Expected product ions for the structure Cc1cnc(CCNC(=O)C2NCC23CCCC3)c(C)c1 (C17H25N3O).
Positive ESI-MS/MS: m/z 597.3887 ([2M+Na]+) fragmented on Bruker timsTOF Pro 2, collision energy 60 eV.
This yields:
150.089 / 3 "C7H13NNaO+"
228.111 / 11 "C11H15N3NaO+"
310.190 / 100 "C17H25N3NaO+"
CCS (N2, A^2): 247.9
